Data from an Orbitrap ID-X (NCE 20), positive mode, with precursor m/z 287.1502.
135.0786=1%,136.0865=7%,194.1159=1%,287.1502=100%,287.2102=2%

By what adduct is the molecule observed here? [M+H]+
Identify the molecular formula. C15H18N4O2
Which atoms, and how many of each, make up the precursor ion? C15H19N4O2+
Tentative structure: c1cccc(OCC(=O)NC2CCc3nc(C)nn3C2)c1
